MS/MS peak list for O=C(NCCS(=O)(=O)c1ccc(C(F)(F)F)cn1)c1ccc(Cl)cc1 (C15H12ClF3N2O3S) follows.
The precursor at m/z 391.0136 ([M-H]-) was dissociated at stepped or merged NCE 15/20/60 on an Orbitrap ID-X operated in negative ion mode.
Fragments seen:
# small peaks, ≤ 5 %
111.0006 [C6H4Cl-] 154.9899 161.0331
# mid-size peaks, 5–30 %
41.9983 [CNO-] 162.0171 187.0120
# big peaks, > 30 %
299.0192
